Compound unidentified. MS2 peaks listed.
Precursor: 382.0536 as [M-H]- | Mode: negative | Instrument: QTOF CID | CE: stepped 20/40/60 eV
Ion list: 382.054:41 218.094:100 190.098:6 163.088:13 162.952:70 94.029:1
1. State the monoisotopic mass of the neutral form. 383.0604
2. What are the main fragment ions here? 218.094 C11H12N3O2-; 190.098 C10H12N3O-; 163.088 C9H11N2O-; 162.952 C6H2Cl2F-
3. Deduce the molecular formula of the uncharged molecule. C17H16Cl2FN3O2
4. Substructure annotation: amide, benzene ring, pyridine, morpholine, aryl fluoride, aryl chloride
5. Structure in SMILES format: O=C(NCc1ccnc(N2CCOCC2)c1)c1cc(F)c(Cl)cc1Cl
6. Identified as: 2,4-dichloro-5-fluoro-N-{[2-(morpholin-4-yl)pyridin-4-yl]methyl}benzamide
